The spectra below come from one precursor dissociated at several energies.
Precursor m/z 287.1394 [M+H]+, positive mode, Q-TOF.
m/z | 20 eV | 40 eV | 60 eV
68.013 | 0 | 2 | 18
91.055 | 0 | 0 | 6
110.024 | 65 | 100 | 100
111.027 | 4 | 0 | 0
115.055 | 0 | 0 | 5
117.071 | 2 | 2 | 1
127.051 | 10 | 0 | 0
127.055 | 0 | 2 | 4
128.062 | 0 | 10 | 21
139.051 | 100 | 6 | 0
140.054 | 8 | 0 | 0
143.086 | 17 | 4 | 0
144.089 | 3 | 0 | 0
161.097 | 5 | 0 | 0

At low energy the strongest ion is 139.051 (C6H7N2O2+), but at high energy 110.024 (C5H4NO2+) outgrows it.
1. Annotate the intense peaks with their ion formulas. 143.086 C11H11+; 139.051 C6H7N2O2+; 128.062 C10H8+; 127.051 C5H7N2O2+; 110.024 C5H4NO2+; 68.013 C3H2NO+
2. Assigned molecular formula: C16H18N2O3
3. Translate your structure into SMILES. Cc1ocnc1C(=O)NCC1CCOC1c1ccccc1
